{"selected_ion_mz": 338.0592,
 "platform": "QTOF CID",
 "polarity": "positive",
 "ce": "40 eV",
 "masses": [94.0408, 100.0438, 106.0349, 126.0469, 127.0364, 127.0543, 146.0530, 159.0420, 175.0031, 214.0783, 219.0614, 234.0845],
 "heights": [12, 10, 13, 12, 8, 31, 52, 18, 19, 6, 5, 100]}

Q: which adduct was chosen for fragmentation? [M+H]+. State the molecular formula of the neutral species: C12H11F4N3O2S. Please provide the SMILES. Cc1cc(F)c(S(=O)(=O)Nc2cn(C)nc2C(F)F)cc1F.
